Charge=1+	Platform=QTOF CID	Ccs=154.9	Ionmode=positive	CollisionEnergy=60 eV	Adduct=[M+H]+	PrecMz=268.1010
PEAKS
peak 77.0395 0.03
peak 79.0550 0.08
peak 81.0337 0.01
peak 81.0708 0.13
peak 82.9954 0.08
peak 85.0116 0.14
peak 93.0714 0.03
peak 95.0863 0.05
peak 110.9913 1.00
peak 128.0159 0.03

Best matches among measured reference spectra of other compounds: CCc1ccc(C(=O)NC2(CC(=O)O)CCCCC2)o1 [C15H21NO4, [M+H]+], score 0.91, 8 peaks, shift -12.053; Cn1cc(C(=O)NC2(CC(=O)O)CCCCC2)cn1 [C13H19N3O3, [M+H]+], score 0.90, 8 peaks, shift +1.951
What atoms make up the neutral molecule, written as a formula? C13H17NO3S
Fragment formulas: 110.9913 C5H3OS+; 85.0116 C4H5S+; 82.9954 C4H3S+; 81.0708 C6H9+; 79.0550 C6H7+
2D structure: C(=O)(O)CC1(NC(=O)c2cccs2)CCCCC1
